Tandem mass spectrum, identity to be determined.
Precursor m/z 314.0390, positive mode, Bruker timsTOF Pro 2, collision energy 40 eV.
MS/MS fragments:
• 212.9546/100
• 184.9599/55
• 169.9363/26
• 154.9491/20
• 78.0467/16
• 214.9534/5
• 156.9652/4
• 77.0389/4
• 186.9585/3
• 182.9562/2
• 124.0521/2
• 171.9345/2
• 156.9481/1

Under [M+H]+, neutral M equals 314.0390 - 1.0073 = 313.0317 Da.
Allowing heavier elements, C13H16BrNO3 fits at +1.2 ppm (RDBE 6).
The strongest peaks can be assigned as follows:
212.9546 C8H6BrO2+, loss of C5H11NO
184.9599 C7H6BrO+, loss of C6H11NO2
169.9363 C6H3BrO+, loss of C7H14NO2
154.9491 C6H4Br+, loss of C7H13NO3
78.0467 C6H6+, loss of C7H11BrNO3
Pieces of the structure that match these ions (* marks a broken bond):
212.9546 *C(=O)c1cc(OC)ccc1Br
184.9599 *c1cc(OC)ccc1Br
169.9363 *Oc1ccc(Br)c(*)c1
154.9491 *c1ccc(Br)c(*)c1
Note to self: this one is COc1ccc(Br)c(C(=O)N2CCOC(C)C2)c1, C13H16BrNO3.
